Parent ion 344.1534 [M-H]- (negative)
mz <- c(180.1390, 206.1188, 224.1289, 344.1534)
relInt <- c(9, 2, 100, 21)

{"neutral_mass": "345.1610", "formula": "C16H27NO5S", "fragments": "224.1289 C12H18NO3-; 180.1390 C11H18NO-", "rdbe": "4", "smiles": "CC(CS(C)(=O)=O)N(C(=O)CC1(CC(=O)O)CCCC1)C1CC1", "instrument": "Bruker timsTOF Pro 2", "collision_energy": "20 eV", "ccs": "201.1"}
